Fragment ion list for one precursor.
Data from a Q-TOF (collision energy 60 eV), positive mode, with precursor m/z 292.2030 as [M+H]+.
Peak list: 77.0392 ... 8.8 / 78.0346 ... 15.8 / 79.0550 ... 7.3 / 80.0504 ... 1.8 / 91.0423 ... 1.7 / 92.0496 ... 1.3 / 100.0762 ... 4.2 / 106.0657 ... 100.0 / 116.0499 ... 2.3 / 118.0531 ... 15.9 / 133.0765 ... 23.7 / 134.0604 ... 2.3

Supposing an [M+H]+ ion, M works out to 292.2030 - 1.0073 = 291.1957 Da.
Got 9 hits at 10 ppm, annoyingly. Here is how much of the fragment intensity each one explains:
C16H25N3O2 +3.6 ppm, 99%
C11H23F2N7 -8.8 ppm, 13%
C9H22FN9O +8.9 ppm, 16%
The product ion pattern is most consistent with C16H25N3O2 (mass error +3.6 ppm, RDBE 6).
Interpretation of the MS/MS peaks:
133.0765 C8H9N2+, loss of C8H17NO2
118.0531 C7H6N2+, loss of C9H20NO2
106.0657 C7H8N+, loss of C9H18N2O2
100.0762 C5H10NO+, loss of C11H16N2O; methylene-morpholinium
79.0550 C6H7+, loss of C10H19N3O2
78.0346 C5H4N+, loss of C11H22N2O2
77.0392 C6H5+, loss of C10H21N3O2
It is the C16H25N3O2 compound drawn as CCc1cccnc1C(=O)NCC(C)CN1CCOCC1.
